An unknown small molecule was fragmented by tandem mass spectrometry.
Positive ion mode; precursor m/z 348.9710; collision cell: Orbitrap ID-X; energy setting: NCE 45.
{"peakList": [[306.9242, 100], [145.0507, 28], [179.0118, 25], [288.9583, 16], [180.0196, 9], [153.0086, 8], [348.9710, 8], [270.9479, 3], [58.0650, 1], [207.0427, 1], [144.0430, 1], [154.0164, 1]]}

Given [M+H]+, one obtains M = 348.9710 - 1.0073 = 347.9637 Da.
Allowing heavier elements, C10H10ClIN4 fits at -0.4 ppm (RDBE 7).
Product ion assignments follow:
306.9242 C7H5ClIN4+, loss of propene (C3H6)
180.0196 C7H5ClN4+, loss of C3H6I
179.0118 C7H4ClN4+, loss of C3H7I
145.0507 C7H5N4+, loss of C3H6ClI
Substructures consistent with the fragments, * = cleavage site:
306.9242 *n1cc(-c2ccnc(Cl)n2)c(I)n1
180.0196 *c1nn(*)cc1-c1ccnc(Cl)n1
179.0118 *c1nn(*)cc1-c1ccnc(Cl)n1
With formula C10H10ClIN4, the structure that explains the spectrum is c1(-c2ccnc(Cl)n2)cn(C(C)C)nc1I.
